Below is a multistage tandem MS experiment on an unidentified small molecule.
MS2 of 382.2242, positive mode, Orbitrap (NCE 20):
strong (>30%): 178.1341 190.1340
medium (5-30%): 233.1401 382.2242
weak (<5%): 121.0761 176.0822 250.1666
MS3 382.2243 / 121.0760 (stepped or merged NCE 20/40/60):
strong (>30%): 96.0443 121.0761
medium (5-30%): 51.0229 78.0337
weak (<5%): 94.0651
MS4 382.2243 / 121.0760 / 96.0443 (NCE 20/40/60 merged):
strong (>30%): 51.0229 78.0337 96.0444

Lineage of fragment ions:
C21H28N5O2+, minus C14H19N3O2 gives C7H9N2+
{"adduct": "[M+H]+", "formula": "C21H27N5O2", "smiles": "c1(CNC(=O)NC2c3ccccc3CC2O)ccc(N2CCN(C)CC2)nc1"}
